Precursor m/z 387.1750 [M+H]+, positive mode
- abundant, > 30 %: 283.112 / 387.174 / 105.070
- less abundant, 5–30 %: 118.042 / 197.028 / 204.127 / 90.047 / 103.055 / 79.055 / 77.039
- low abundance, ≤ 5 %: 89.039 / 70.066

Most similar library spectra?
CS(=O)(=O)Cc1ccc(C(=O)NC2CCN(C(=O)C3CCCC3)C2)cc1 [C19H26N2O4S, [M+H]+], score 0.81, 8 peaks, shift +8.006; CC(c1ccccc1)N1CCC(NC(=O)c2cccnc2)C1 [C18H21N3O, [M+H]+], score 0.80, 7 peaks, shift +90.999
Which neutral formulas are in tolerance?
C11H27N6O7P (-0.4 ppm), C18H33ClF2S2 (-0.8 ppm), C21H26N2O3S (+3.4 ppm), C17H32ClFO4S (-4.3 ppm); 98 CHNOPSFCl formulas within 10 ppm
Determine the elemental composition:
C21H26N2O3S
Report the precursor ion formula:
C21H27N2O3S+
Which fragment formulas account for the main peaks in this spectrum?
204.127 C12H16N2O+; 197.028 C9H9O3S+; 118.042 C8H6O+; 105.070 C8H9+; 103.055 C8H7+; 90.047 C7H6+; 79.055 C6H7+; 77.039 C6H5+
Structure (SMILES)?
CC(c1ccccc1)N1CCC(NC(=O)c2ccc(CS(C)(=O)=O)cc2)C1
Identify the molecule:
4-(methanesulfonylmethyl)-N-[1-(1-phenylethyl)pyrrolidin-3-yl]benzamide
Which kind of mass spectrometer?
Bruker timsTOF Pro 2
CE:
20/40/60 eV combined
Collision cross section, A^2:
203.1
